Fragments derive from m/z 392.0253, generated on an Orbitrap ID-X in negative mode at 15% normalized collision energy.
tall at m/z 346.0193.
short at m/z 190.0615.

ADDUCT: [M+HCOO]-
FORMULA: C15H14BrN3O2
PRECURSOR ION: C16H15BrN3O4-
FRAGMENTS: 346.0193 C15H13BrN3O2-
SMILES: O=C(NCCNC(=O)c1ccccc1Br)c1ccncc1
